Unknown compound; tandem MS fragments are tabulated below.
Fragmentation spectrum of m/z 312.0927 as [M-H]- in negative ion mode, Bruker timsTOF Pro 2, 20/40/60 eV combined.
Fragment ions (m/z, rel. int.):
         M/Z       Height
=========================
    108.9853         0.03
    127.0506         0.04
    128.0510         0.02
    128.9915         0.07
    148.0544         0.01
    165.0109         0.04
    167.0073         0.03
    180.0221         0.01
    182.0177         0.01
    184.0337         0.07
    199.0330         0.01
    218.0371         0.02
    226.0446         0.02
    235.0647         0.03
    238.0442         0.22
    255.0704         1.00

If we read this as [M-H]-, the neutral should be 312.0927 + 1.0073 = 313.1000 Da.
Taking C14H17ClFN3O2 from the 45 candidates at 10 ppm (+2.1 ppm error, RDBE 7).
Breaking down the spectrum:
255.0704 C12H13ClFN2O-, loss of C2H3NO
238.0442 C12H10ClFNO-, loss of C2H6N2O
235.0647 C12H12ClN2O-, loss of C2H4FNO
184.0337 C9H8ClFN-, loss of C5H8N2O2
128.9915 C6H3ClF-, loss of C8H13N3O2
127.0506 C5H7N2O2-, loss of C9H9ClFN
This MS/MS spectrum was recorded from CNC(=O)NCCC(=O)NC1CC1c1ccc(Cl)c(F)c1, which has the formula C14H17ClFN3O2.
